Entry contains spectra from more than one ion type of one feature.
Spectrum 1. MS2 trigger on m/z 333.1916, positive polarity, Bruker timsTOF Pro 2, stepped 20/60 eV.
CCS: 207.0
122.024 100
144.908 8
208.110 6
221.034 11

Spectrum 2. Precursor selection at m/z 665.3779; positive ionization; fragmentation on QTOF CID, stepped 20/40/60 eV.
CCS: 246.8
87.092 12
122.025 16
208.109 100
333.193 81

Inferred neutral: 332.1843 from 333.1916 as [M+H]+, 332.1853 from 665.3779 as [2M+H]+
- Top-ranked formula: C17H24N4O3
- Which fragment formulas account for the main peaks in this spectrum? from the [M+H]+ precursor, 208.110 C10H14N3O2+; 122.024 C6H4NO2+
- In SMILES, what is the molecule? O=C(NC1CCCCC1)N1CCN(C(=O)c2ccc(O)nc2)CC1
